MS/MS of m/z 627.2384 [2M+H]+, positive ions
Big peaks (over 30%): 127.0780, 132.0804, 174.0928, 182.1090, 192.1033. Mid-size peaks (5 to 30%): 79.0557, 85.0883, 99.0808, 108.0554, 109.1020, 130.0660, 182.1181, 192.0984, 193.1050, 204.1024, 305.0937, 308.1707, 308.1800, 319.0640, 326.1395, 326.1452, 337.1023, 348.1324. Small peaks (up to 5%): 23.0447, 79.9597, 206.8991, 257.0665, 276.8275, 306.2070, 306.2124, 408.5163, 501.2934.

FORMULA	C15H20FNO3S
PRECURSOR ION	C30H41F2N2O6S2+
FRAGMENTS	132.0804 C9H10N+, 108.0554 C7H8O+, 85.0883 C5H11N+
RDBE	6
SMILES	C(=O)(NCC1CCCCS1(=O)=O)c1c(C)cc(F)cc1C
INSTRUMENT	Bruker timsTOF Pro 2
COLLISION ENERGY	60 eV
CCS	237.6
